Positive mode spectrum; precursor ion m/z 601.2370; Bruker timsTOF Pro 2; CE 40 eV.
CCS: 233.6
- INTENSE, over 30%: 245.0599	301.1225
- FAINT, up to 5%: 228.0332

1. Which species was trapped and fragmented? [2M+H]+
2. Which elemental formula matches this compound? C13H20N2O4S
3. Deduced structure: CC(C)(C)NS(=O)(=O)c1ccc(C(=O)N2CCCC2)o1
